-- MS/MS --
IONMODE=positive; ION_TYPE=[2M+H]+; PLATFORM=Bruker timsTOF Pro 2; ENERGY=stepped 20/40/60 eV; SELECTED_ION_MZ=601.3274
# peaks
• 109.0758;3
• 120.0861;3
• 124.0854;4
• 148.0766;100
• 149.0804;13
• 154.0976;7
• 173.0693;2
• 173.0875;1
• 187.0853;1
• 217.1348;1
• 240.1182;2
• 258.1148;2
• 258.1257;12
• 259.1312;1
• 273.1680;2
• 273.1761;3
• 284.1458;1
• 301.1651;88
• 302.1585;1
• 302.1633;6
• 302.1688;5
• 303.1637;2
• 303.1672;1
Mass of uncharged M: 300.1586. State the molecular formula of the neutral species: C16H20N4O2. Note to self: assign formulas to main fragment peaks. 301.1651 C16H21N4O2+, 258.1257 C14H16N3O2+, 154.0976 C7H12N3O+, 148.0766 C9H10NO+, 124.0854 C6H10N3+. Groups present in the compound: amide; secondary amine; benzene ring; pyrazole. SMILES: O=C(C1NCCOc2ccccc21)N(CC)c1cnn(C)c1. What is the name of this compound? N-ethyl-N-(1-methyl-1H-pyrazol-4-yl)-2,3,4,5-tetrahydro-1,4-benzoxazepine-5-carboxamide.
